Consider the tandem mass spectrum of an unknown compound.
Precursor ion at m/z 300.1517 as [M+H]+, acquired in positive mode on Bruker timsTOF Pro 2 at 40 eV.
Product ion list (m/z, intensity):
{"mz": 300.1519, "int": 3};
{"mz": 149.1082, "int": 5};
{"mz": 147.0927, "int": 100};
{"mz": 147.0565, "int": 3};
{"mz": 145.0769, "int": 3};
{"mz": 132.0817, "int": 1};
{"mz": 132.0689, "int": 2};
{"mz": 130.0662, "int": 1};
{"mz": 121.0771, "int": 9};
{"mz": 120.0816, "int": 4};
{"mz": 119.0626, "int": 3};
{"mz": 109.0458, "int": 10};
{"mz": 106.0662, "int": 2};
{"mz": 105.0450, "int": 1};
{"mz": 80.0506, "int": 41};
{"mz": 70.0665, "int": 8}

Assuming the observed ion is [M+H]+, M is 300.1517 - 1.0073 = 299.1444 Da.
Formula: C17H18FN3O, +3.5 ppm, RDBE 10 (one of 25 candidates at 10 ppm).
Interpretation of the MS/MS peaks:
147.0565 C8H7N2O+, loss of C9H12FN
109.0458 C7H6F+, loss of C10H13N3O; fluorobenzyl
70.0665 C4H8N+, loss of C13H11FN2O; pyrrolinium (proline/pyrrolidine immonium)
Pieces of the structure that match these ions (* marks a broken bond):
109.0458 *Cc1ccccc1F
70.0665 *C1CCCN1*
These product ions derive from O=C(NCc1ccccc1F)N1CCCC1c1ccncc1, molecular formula C17H18FN3O.
Stereochemistry: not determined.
